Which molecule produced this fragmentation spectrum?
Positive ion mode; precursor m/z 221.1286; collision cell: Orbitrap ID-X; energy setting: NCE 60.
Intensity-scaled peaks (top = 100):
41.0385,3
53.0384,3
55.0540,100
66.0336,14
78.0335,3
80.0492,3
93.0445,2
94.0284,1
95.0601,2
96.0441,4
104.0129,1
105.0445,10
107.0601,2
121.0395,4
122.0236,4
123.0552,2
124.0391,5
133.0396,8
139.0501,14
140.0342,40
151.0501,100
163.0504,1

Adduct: [M+H]+
Formula: C12H16N2O2
Smiles: CCC1CCCN1c1cc(C(=O)O)ccn1
Name: 2-(2-ethylpyrrolidin-1-yl)pyridine-4-carboxylic acid
